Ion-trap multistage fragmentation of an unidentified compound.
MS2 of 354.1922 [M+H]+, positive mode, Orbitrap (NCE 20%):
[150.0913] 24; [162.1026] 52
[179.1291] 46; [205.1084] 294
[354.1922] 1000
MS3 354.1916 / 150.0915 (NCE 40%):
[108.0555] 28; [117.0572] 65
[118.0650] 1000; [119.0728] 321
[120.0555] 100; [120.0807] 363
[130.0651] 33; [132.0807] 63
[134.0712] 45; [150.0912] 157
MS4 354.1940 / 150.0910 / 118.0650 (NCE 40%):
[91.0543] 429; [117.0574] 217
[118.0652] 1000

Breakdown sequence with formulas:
C19H24N5O2+, minus C10H12N4O gives C9H12NO+, minus CH4O gives C8H8N+
{"formula": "C19H23N5O2", "smiles": "O=C(NC1CCCN(c2cccnn2)C1)C1CCOC1c1cccnc1"}
